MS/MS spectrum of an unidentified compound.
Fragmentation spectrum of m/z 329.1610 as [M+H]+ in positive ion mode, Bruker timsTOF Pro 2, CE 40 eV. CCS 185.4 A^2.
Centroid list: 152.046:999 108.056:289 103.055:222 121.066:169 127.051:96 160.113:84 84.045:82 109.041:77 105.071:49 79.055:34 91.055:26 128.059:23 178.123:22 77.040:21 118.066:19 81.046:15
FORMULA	C17H20N4O3
SMILES	COc1nccc(NC(=O)N2CC(C)OC(c3ccccc3)C2)n1
NAME	N-(2-methoxypyrimidin-4-yl)-2-methyl-6-phenylmorpholine-4-carboxamide
